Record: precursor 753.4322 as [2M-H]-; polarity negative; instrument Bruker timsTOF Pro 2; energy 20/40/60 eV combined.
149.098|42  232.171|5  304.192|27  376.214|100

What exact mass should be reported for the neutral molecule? 377.2202. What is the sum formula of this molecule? C21H31NO5. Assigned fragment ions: 376.214 C21H30NO5-, 304.192 C18H26NO3-, 149.098 C10H13O-. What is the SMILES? Cc1ccc(C(C)C)c(OC(C)C(=O)N(CCC(=O)O)C2CCOCC2)c1. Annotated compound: 3-{2-[5-methyl-2-(propan-2-yl)phenoxy]-N-(oxan-4-yl)propanamido}propanoic acid.
